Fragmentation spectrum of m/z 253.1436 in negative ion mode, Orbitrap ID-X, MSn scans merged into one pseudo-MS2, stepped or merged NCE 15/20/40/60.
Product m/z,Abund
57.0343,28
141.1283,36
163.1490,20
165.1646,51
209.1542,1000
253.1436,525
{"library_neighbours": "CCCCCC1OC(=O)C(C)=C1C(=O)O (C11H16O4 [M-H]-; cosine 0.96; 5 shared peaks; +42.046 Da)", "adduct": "[M-H]-", "formula": "C14H22O4", "smiles": "C(CCCCCCC)C1OC(=O)C(=C)C1C(=O)O"}
